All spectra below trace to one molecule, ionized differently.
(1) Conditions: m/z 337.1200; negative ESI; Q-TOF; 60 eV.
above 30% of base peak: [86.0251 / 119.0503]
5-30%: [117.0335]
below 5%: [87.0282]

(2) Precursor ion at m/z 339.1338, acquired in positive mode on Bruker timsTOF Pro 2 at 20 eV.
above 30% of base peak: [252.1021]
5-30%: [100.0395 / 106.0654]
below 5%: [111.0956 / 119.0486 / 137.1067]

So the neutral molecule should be 338.1273 from 337.1200 as [M-H]-; 338.1265 from 339.1338 as [M+H]+.
{"formula": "C19H18N2O4", "fragments": "from the [M-H]- precursor, 119.0503 C8H7O-; 117.0335 C8H5O-; 86.0251 C3H4NO2-", "name": "N-{4-[(2-oxo-1,3-oxazolidin-3-yl)methyl]phenyl}-2,3-dihydro-1-benzofuran-2-carboxamide", "smiles": "O=C(Nc1ccc(CN2CCOC2=O)cc1)C1Cc2ccccc2O1"}
